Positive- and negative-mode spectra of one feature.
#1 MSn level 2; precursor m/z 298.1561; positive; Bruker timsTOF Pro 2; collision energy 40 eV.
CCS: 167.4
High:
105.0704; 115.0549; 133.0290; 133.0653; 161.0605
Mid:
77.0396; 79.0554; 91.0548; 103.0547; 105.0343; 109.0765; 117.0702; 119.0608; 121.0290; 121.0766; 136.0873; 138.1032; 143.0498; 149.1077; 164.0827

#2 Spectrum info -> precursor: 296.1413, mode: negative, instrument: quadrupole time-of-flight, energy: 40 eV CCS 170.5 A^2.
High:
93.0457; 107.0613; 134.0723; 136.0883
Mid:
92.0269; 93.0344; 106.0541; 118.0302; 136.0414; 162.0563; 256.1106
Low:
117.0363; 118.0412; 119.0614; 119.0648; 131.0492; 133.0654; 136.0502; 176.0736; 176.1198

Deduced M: 297.1488 from 298.1561 as [M+H]+; 297.1486 from 296.1413 as [M-H]-.
Formula	C17H19N3O2
Fragments	from the [M-H]- precursor, 162.0563 C9H8NO2-, 136.0883 C7H10N3-, 134.0723 C7H8N3-, 107.0613 C6H7N2-, 93.0457 C5H5N2-
Smiles	C=CCOc1ccccc1C(=O)N1CCC(c2ncc[nH]2)C1
